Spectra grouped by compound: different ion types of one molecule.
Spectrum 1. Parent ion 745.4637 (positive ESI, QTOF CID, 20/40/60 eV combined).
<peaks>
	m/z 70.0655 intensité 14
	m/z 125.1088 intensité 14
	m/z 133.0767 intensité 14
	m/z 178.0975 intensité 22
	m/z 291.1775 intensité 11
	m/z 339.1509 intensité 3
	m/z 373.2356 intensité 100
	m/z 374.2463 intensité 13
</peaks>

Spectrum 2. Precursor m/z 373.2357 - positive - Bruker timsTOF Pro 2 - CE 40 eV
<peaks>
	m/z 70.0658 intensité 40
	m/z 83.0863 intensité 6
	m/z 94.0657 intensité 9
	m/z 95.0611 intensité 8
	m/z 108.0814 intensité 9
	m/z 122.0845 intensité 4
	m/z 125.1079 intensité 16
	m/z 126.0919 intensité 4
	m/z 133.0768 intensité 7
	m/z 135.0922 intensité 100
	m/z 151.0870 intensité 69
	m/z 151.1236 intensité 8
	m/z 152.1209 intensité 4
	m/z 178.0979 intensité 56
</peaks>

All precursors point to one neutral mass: 372.2282 from 745.4637 as [2M+H]+, 372.2284 from 373.2357 as [M+H]+.
Chemical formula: C19H28N6O2. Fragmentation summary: from the [2M+H]+ precursor, 373.2356 C19H29N6O2+; 178.0975 C9H12N3O+; 133.0767 C8H9N2+; 125.1088 C7H13N2+; 70.0655 C4H8N+. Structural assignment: CC(NC(=O)N1CCCC1c1cnn(C)c1)c1nc(C2CCCCC2)no1.
